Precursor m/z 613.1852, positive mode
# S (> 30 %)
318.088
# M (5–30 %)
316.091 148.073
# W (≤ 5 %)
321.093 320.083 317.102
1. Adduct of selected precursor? [2M+Na]+
2. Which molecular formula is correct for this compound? C15H18ClNO3
3. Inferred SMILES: O=C(O)C(C)CN(C(=O)c1ccc(C)c(Cl)c1)C1CC1
4. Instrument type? Bruker timsTOF Pro 2
5. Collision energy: 40 eV
6. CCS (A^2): 286.6
